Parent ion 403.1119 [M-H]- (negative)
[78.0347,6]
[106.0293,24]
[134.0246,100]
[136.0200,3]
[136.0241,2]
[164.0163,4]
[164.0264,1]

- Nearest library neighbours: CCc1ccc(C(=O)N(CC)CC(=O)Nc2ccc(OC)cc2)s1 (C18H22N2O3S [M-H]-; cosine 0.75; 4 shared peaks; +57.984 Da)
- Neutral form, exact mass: 404.1195
- Formulas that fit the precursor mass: C23H20N2O3S (-0.7 ppm), C26H16F4 (+0.9 ppm), C19H24F3O2PS (+1.2 ppm); 192 CHNOPSFCl formulas within 10 ppm
- Anyone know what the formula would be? C23H20N2O3S
- Can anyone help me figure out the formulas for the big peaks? 164.0163 C8H6NOS-, 134.0246 C7H4NO2-, 106.0293 C6H4NO-, 78.0347 C5H4N-
- RDBE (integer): 15
- Elucidated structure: O=C(CN1C(=O)CSc2ccccc21)Nc1ccc(OCc2ccccc2)cc1
- Compound: N-[4-(benzyloxy)phenyl]-2-(3-oxo-3,4-dihydro-2H-1,4-benzothiazin-4-yl)acetamide
- Instrument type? Bruker timsTOF Pro 2
- Collision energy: 60 eV
- CCS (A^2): 219.6
